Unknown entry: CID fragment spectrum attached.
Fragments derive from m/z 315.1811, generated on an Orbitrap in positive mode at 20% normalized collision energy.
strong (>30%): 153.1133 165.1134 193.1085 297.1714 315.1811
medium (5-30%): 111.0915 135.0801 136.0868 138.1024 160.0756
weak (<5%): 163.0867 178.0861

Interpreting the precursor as [M+H]+ gives M = 315.1811 - 1.0073, i.e. 314.1738 Da.
Candidate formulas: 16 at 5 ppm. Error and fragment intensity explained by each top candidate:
C12H23ClN8 +1.3 ppm, 59%
C17H22N4O2 -1.4 ppm, 96%
C8H24FN8O2P -1.8 ppm, 43%
C10H19FN10O +3.5 ppm, 85%
C10H22N10S -3.6 ppm, 59%
Peak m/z 297.1714 is consistent with C17H21N4O+, a subformula of C17H22N4O2 but not of C10H19FN10O.
Note: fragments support C17H22N4O2 best. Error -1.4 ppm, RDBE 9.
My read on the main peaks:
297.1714 C17H21N4O+, loss of water (H2O)
193.1085 C9H13N4O+, loss of C8H10O
165.1134 C8H13N4+, loss of C9H10O2
160.0756 C10H10NO+, loss of C7H13N3O
153.1133 C7H13N4+, loss of C10H10O2
138.1024 C7H12N3+, loss of C10H11NO2
136.0868 C7H10N3+, loss of C10H13NO2
Putative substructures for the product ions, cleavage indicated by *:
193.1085 *CC(=O)NN=Cc1cnn(CC)c1C
153.1133 *NN=Cc1cnn(CC)c1C
138.1024 *N=Cc1cnn(CC)c1C
136.0868 *N=Cc1cnn(CC)c1C
The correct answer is 2-(3,5-dimethylphenoxy)-N'-[(E)-(1-ethyl-5-methyl-1H-pyrazol-4-yl)methylidene]acetohydrazide, C17H22N4O2, SMILES CCn1ncc(C=NNC(=O)COc2cc(C)cc(C)c2)c1C.
